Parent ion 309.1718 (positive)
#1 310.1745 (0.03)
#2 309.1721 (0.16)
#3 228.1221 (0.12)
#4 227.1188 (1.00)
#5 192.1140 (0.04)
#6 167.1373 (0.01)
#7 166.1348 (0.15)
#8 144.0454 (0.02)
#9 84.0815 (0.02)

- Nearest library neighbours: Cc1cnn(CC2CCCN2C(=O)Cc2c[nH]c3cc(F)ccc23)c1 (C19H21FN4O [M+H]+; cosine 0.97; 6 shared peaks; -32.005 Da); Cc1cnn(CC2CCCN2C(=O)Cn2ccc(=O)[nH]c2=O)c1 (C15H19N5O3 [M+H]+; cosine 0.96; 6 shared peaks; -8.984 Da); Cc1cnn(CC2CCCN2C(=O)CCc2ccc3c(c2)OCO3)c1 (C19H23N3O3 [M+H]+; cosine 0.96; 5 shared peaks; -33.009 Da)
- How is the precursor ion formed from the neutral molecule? [M+H]+
- Formulas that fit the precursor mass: C18H20N4O (+2.6 ppm), C12H22F2N4O3 (-4.8 ppm), C13H26FN2O3P (-6.4 ppm), C13H20F4N4 (+6.9 ppm); 24 CHNOPSFCl formulas within 10 ppm
- What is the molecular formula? C18H20N4O
- Major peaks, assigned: 227.1188 C14H15N2O+, 192.1140 C10H14N3O+, 166.1348 C9H16N3+
- What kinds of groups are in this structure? amide, benzene ring, indole, pyrrolidine, pyrazole
- 2D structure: Cc1cnn(CC2CCCN2C(=O)c2cc3ccccc3[nH]2)c1
- Instrument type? Bruker timsTOF Pro 2
- Which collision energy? 20 eV
- Collision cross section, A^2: 175.5
